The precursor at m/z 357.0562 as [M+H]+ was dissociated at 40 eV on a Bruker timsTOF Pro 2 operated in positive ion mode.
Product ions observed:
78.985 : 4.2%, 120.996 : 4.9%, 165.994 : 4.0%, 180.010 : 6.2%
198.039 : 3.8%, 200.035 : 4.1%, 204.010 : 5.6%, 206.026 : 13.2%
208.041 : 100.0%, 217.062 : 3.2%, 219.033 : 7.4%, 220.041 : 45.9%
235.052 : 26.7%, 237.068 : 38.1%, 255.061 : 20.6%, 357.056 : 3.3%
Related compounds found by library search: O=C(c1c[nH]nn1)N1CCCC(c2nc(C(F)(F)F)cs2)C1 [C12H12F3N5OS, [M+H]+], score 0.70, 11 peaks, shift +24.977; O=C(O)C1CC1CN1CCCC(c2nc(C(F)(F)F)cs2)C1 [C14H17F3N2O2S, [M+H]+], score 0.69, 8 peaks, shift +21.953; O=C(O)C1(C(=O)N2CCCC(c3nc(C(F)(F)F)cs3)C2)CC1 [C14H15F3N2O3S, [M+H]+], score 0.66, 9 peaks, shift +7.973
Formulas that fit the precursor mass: C11H20ClF3O3S2 (-1.5 ppm), C12H15F3N2O3S2 (+3.7 ppm), C12H13ClN6O3S (+8.7 ppm); 152 CHNOPSFCl formulas within 10 ppm
Suggest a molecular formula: C12H15F3N2O3S2
Note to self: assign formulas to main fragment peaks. 120.996 C3H5O3S+, 78.985 CH3O2S+
Putative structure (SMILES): CS(=O)(=O)CC(=O)N1CCCC(c2nc(C(F)(F)F)cs2)C1
